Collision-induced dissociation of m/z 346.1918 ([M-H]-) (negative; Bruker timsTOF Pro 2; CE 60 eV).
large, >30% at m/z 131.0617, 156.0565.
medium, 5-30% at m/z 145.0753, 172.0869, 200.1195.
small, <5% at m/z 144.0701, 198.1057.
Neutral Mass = 347.1998
Formula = C22H25N3O
Fragments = 200.1195 C12H14N3-; 172.0869 C10H10N3-; 156.0565 C9H6N3-; 145.0753 C9H9N2-; 131.0617 C8H7N2-
Smiles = Cc1ccc(C)c(CC(=O)N2CCCC2c2nc3cc(C)ccc3[nH]2)c1
